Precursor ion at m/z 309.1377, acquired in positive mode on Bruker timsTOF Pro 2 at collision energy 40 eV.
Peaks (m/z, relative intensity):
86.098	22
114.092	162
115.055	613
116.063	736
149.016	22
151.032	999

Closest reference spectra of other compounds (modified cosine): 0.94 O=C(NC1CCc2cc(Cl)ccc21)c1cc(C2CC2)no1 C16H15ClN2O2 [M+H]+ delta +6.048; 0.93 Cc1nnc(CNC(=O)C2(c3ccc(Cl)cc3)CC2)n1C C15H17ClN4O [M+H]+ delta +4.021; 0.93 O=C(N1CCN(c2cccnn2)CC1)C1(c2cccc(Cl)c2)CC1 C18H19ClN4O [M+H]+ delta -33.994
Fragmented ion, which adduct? [M+H]+
Which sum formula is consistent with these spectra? C16H21ClN2O2
Which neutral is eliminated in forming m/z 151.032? C7H14N2O2
Substructure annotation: amide, tertiary amine, benzene ring, morpholine, aryl chloride
Identity: 1-(3-chlorophenyl)-N-[(4-methylmorpholin-2-yl)methyl]cyclopropane-1-carboxamide
In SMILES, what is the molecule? c1ccc(Cl)cc1C1(C(=O)NCC2CN(C)CCO2)CC1
